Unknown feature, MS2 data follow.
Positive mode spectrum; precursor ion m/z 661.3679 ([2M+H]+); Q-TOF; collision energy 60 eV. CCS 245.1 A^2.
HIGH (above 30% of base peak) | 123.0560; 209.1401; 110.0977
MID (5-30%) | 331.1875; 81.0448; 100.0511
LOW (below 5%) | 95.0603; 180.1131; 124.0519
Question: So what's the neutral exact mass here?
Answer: 330.1804
Question: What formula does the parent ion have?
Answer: C32H45N12O4+
Question: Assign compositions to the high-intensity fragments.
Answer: 331.1875 C16H23N6O2+; 209.1401 C10H17N4O+; 123.0560 C6H7N2O+; 110.0977 C7H12N+; 100.0511 C3H6N3O+; 95.0603 C5H7N2+; 81.0448 C4H5N2+
Question: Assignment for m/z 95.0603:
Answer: C5H7N2+
Question: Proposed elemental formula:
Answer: C16H22N6O2
Question: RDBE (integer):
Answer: 9
Question: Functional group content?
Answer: amide; pyrrolidine; imidazole
Question: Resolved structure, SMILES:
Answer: n1[nH]c(=O)n(C)c1C1C(C2CC2)CCN1C(=O)CCc1c[nH]cn1
